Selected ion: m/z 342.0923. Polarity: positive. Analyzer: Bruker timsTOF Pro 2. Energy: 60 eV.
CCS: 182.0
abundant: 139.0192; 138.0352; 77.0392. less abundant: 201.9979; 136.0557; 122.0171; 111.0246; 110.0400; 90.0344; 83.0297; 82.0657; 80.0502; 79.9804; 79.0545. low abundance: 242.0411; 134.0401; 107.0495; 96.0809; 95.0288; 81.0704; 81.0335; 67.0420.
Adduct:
[M+H]+
If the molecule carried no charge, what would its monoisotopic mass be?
341.0846
Which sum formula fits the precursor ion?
C14H17FN3O4S+
MS2 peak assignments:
201.9979 C7H5FNO3S+; 138.0352 C7H5FNO+; 110.0400 C6H5FN+; 82.0657 C5H8N+; 79.0545 C6H7+
Annotation, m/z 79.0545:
C6H7+
The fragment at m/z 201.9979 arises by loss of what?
C7H12N2O
Q: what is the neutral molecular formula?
C14H16FN3O4S
Hydrogen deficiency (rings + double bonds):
8
Substructures:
amide; lactam; sulfonamide; benzene ring; pyrrolidine; aryl fluoride
Which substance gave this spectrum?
3-fluoro-4-{4-oxo-3,9-diazabicyclo[4.2.1]nonane-9-carbonyl}benzene-1-sulfonamide
Annotation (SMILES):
NS(=O)(=O)c1ccc(C(=O)N2C3CCC2CC(=O)NC3)c(F)c1
